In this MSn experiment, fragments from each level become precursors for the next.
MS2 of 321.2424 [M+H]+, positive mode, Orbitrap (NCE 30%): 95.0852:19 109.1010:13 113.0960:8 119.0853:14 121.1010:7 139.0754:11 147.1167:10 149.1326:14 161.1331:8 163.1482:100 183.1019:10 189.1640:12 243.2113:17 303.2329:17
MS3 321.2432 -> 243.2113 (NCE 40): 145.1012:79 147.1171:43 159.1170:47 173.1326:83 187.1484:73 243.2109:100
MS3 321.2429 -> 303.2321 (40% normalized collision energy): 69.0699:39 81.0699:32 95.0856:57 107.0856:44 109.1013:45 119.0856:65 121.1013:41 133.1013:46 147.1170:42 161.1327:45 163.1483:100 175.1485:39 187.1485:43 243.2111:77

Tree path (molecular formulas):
C20H33O3+ -(C2H6O3)-> C18H27+
C20H33O3+ -(H2O)-> C20H31O2+
FORMULA	C20H32O3
CLASS	Prenol lipids / Diterpenoids
NP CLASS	Terpenoids > Diterpenoids
SMILES	CC1=CCC2C(C)(C)CCCC2(C)C12CCC(C)(CC(=O)O)O2
NAME	Grindelic acid
MAIN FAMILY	Asteraceae
